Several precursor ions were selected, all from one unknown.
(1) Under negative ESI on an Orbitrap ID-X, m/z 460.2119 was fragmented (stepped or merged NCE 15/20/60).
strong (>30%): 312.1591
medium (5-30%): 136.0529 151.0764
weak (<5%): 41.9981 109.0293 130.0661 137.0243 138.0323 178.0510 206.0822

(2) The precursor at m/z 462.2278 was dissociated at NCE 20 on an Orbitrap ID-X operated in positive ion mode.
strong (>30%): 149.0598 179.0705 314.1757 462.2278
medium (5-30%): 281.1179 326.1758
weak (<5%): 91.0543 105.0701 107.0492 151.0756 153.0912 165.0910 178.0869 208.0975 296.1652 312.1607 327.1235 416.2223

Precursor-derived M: 461.2192 from 460.2119 as [M-H]-, 461.2205 from 462.2278 as [M+H]+.
1. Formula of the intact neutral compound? C28H31NO5
2. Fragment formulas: from the [M-H]- precursor, 312.1591 C19H22NO3-, 151.0764 C9H11O2-, 136.0529 C8H8O2-
3. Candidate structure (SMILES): O(C)c1cc(C(=O)N(CCCc2ccccc2)Cc2ccc(CC(=O)O)cc2)cc(OC)c1C
